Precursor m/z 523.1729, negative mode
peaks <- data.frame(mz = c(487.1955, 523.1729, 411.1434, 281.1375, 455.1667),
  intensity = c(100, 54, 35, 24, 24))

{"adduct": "[M+Cl]-", "formula": "C26H32O9", "class": "Steroids and steroid derivatives / Steroid lactones", "groups": "ester; lactone; ketone; alcohol; methoxy", "smiles": "C=C1CC2C3(C)C(=C(O)C(=O)C2(C)C2(C(=O)OC)C(=O)C(C)OC(=O)C12C)C(C)(C)C(=O)CC3O", "instrument": "Orbitrap ID-X", "collision_energy": "20% (normalized)"}
